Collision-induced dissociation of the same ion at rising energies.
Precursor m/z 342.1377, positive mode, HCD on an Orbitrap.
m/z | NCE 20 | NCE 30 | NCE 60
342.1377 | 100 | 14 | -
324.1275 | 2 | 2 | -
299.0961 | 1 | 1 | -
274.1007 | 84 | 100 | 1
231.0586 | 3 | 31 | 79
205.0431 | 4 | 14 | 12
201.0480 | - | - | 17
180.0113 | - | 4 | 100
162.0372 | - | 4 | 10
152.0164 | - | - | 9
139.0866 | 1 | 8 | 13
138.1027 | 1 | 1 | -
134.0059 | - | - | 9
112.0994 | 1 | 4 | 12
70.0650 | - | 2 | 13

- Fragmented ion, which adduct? [M+H]+
- Assign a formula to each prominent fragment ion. 274.1007 C14H16N3OS+; 231.0586 C12H11N2OS+; 205.0431 C10H9N2OS+; 201.0480 C11H9N2S+; 139.0866 C7H11N2O+; 112.0994 C6H12N2+; 70.0650 C4H8N+
- Based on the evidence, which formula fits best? C17H19N5OS
- Give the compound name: (4-(2-(1H-pyrazol-1-yl)ethyl)piperazin-1-yl)(benzo)d(thiazol-2-yl)methanone
- Structure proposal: O=C(c1nc2ccccc2s1)N1CCN(CCn2cccn2)CC1
